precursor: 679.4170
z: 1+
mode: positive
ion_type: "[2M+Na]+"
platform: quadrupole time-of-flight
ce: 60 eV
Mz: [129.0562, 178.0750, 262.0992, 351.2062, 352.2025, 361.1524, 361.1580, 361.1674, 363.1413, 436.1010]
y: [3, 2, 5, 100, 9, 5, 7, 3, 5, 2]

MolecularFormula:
C20H28N2O2
Calculated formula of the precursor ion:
C40H56N4NaO4+
SMILES:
CC(=O)N1CCCC(C(=O)N2CCCC2c2ccc(C)c(C)c2)C1
Molecule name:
1-{3-[2-(3,4-dimethylphenyl)pyrrolidine-1-carbonyl]piperidin-1-yl}ethan-1-one
